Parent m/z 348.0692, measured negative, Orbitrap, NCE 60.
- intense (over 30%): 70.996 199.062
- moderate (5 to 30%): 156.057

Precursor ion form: [M+Cl]-. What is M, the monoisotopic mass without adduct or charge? 313.0997. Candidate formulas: C15H15N5OS (+0.2 ppm), C13H22Cl2FNO2 (-4.4 ppm), C14H19NO5S (+4.5 ppm); 20 CHNOPSFCl formulas within 5 ppm. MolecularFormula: C15H15N5OS. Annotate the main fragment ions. 199.062 C10H7N4O-; 156.057 C9H6N3-. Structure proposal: Cc1nc(C)sc1C(=O)Nc1cccc(-c2n[nH]c(C)n2)c1.
